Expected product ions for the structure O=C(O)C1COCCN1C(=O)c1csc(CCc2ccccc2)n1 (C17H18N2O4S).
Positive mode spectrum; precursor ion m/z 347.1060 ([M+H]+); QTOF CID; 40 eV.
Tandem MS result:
- big peaks, >30%: 216.0485
- mid-size peaks, 5-30%: 218.0468 188.0532 162.0371 86.0606
- small peaks, <5%: 173.0292 155.0723 154.0654 147.0267 130.0649 124.9936
CCS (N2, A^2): 174.1
